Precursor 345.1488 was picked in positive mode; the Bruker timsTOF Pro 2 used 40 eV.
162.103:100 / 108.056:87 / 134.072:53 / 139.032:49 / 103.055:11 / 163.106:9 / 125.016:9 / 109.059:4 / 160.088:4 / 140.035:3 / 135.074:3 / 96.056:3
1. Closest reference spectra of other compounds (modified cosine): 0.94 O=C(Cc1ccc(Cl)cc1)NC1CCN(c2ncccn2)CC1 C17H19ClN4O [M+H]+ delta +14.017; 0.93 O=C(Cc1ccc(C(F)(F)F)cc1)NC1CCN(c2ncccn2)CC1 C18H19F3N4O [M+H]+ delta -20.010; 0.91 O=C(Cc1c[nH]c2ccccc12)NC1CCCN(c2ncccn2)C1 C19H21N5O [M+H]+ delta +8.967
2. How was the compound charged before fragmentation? [M+H]+
3. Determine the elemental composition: C18H21ClN4O
4. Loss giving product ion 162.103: C9H10ClNO
5. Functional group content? amide, benzene ring, piperidine, pyrimidine, aryl chloride
6. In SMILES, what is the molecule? c1cccc(CCC(=O)NC2CCN(c3ncccn3)CC2)c1Cl
